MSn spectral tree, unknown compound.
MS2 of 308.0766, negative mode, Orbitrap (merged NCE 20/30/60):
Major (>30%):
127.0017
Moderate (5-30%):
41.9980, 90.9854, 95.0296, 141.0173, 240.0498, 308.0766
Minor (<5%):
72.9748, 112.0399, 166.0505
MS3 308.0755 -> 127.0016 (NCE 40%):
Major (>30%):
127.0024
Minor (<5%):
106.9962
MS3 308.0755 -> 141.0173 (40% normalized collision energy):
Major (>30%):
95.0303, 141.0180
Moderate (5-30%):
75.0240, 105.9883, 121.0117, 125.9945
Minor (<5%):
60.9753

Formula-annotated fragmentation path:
C15H15FNO3S- -(C9H11NO3)-> C6H4FS-
C15H15FNO3S- -(C8H9NO3)-> C7H6FS-
adduct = [M-H]-
formula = C15H16FNO3S
smiles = CC(O)(CNC(=O)CSc1ccc(F)cc1)c1ccco1
